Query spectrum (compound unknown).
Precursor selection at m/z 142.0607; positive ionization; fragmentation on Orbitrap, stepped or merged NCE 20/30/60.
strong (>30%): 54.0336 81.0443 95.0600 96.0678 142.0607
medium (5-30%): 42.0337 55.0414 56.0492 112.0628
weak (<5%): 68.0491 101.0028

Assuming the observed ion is [M+H]+, M is 142.0607 - 1.0073 = 141.0534 Da.
Exactly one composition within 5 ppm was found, C5H7N3O2, at -2.9 ppm and RDBE 4.
Peak-by-peak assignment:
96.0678 C5H8N2+, loss of a nitro radical (NO2)
95.0600 C5H7N2+, loss of HNO2
81.0443 C4H5N2+, loss of CH3NO2
Substructure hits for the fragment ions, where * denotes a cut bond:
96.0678 *c1cnc(C)n1C
95.0600 *c1cnc(C)n1C
The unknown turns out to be dimetridazole; its formula is C5H7N3O2 and its SMILES is Cc1ncc([N+](=O)[O-])n1C.
